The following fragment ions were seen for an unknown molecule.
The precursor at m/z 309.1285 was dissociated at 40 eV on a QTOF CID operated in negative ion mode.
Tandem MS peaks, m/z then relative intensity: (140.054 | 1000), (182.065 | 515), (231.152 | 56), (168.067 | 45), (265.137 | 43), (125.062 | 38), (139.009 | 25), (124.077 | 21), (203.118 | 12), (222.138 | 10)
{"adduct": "[M-H]-", "neutral_mass": "310.1351", "precursor_ion": "C15H21N2O3S-", "neutral_losses": "CO2 (carbon dioxide) to 265.137", "formula": "C15H22N2O3S", "name": "1-(2-tert-butyl-1,3-thiazole-5-amido)cyclohexane-1-carboxylic acid", "smiles": "CC(C)(C)c1ncc(C(=O)NC2(C(=O)O)CCCCC2)s1"}
